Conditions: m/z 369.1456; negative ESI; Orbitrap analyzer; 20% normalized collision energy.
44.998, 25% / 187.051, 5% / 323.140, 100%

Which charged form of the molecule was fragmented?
[M+HCOO]-
If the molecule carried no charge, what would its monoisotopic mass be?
324.1474
Candidate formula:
C19H20N2O3
Formula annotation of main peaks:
323.140 C19H19N2O3-; 187.051 C10H7N2O2-
What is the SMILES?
CCOc1ccc(CC(=O)Nc2ccc3c(c2)CC(=O)N3C)cc1
